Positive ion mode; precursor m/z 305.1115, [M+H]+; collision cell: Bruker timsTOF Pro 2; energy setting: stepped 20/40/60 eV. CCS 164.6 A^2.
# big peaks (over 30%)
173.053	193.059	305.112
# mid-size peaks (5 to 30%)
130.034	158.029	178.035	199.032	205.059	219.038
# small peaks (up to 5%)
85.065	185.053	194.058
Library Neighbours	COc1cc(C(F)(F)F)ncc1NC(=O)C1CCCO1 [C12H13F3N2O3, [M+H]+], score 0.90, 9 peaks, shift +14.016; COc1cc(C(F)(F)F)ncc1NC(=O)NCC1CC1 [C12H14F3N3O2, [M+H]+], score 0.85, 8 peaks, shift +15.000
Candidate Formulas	C13H15F3N2O3 (+2.5 ppm), C9H14F2N8S (+4.0 ppm), C13H18F2N2O2S (-4.9 ppm), C8H22ClN4O4P (-8.2 ppm), C10H19F3N2O3S (-8.6 ppm); 48 CHNOPSFCl formulas within 10 ppm
Formula	C13H15F3N2O3
Smiles	COc1cc(C(F)(F)F)ncc1NC(=O)C1CCCOC1
